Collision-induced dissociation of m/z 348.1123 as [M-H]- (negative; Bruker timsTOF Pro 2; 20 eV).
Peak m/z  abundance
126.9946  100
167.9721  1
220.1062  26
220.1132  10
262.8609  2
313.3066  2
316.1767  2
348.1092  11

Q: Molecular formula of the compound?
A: C17H20ClN3O3
Q: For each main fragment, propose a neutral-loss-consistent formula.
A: 126.9946 C6H4ClO-
Q: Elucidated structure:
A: CC1Cc2c(C(=O)NCCOc3ccccc3Cl)n[nH]c2C(C)O1
